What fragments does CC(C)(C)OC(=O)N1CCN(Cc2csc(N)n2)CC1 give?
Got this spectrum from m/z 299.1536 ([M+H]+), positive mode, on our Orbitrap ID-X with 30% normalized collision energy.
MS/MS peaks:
# Big peaks [over 30%]
87.0915 113.0166 199.1010 243.0910
# Mid-size peaks [5 to 30%]
57.0698
# Small peaks [up to 5%]
85.0759 131.0814
